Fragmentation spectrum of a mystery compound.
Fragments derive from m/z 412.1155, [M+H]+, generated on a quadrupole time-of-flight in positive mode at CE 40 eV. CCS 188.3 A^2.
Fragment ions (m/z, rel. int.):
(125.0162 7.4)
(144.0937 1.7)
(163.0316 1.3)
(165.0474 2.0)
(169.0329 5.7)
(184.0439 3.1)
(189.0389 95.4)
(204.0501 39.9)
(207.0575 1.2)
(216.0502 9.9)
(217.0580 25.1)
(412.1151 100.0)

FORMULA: C18H17ClF3N5O
GROUPS: aniline nitrogen; benzene ring; trifluoromethyl; aryl chloride
SMILES: FC(F)(F)c1nnc2ccc(NCC3(c4cccc(Cl)c4)CCOCC3)nn12
